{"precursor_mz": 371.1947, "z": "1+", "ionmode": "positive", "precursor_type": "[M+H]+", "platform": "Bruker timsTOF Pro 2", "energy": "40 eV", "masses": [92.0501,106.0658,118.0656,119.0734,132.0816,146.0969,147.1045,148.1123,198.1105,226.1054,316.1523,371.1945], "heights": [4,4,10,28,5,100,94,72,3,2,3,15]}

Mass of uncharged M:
370.1868
Molecular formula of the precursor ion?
C19H26F3N2O2+
Propose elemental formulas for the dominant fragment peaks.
148.1123 C10H14N+; 147.1045 C10H13N+; 146.0969 C10H12N+; 119.0734 C8H9N+; 118.0656 C8H8N+
What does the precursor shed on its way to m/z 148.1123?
C9H12F3NO2
Determine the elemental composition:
C19H25F3N2O2
Double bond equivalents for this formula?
7
Library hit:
1,1,1-trifluoro-2-{1-[1-(pyridin-3-yl)cyclopentanecarbonyl]piperidin-4-yl}propan-2-ol
Which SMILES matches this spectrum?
CC(O)(C1CCN(C(=O)C2(c3cccnc3)CCCC2)CC1)C(F)(F)F
